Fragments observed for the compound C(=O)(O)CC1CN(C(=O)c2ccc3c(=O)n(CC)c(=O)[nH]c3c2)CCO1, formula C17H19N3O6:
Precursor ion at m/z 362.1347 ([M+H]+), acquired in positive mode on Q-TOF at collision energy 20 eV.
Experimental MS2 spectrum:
(86.061, 2) = C4H8NO+|(110.061, 4) = C6H8NO+|(128.071, 10) = C6H10NO2+|(217.062, 100) = C11H9N2O3+|(302.115, 25) = C15H16N3O4+|(344.125, 9) = C17H18N3O5+|(362.136, 36) = C17H20N3O6+.
Ion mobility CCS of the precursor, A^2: 186.6
